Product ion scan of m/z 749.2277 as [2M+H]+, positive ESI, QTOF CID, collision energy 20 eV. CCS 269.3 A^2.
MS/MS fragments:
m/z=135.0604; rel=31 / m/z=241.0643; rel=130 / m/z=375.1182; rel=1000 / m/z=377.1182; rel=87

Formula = C19H19FN2O3S
Smiles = C1CC(NC(=O)c2cc3c(c(S(N)(=O)=O)c2)CCC3)c2ccc(F)cc21
